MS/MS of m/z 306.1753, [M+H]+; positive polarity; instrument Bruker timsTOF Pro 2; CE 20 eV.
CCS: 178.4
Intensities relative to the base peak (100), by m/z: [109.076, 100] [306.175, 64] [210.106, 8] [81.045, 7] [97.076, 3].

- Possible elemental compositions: C16H29Cl2N (+1.0 ppm), C15H23N5S (+2.0 ppm), C14H25ClFN3O (+3.3 ppm), C7H19F4N9 (-6.3 ppm), C14H27NO4S (+6.4 ppm); 16 CHNOPSFCl formulas within 10 ppm
- Which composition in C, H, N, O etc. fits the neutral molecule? C15H23N5S
- Which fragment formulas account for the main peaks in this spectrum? 210.106 C10H16N3S+, 109.076 C6H9N2+, 81.045 C4H5N2+
- Best-matching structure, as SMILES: s1c(CC2CCCCC2)nnc1NCc1ccnn1CC
